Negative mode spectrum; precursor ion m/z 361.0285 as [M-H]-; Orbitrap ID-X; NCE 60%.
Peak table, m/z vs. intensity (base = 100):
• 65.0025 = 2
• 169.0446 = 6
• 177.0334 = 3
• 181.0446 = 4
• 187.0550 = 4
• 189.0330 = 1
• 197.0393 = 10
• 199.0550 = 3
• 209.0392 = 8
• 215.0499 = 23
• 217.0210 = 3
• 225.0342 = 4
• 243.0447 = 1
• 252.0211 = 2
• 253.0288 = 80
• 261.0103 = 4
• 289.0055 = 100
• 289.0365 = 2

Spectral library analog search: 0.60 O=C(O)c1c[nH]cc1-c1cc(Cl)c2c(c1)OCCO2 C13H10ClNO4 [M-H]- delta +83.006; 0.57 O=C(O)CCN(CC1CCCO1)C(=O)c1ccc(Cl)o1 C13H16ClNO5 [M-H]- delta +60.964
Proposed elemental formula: C18H12ClFO5
Tentative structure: CC(Oc1ccc2c(-c3ccc(F)cc3Cl)cc(=O)oc2c1)C(=O)O
Name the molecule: (R)-2-((4-(2-Chloro-4-fluorophenyl)-2-oxo-2H-chromen-7-yl)oxy)propanoic acid
